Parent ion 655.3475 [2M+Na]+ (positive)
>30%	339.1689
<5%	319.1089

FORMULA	C18H24N2O3
INSTRUMENT	Bruker timsTOF Pro 2
COLLISION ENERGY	40 eV
CCS	254.4
